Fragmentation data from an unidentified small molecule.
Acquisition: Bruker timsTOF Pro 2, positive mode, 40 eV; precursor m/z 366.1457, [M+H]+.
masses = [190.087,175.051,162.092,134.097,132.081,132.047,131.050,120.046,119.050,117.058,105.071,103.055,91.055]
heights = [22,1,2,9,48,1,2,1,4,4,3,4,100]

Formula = C20H19N3O4
Smiles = COc1ccccc1-c1noc(C2OCC(=O)N(C)C2c2ccccc2)n1
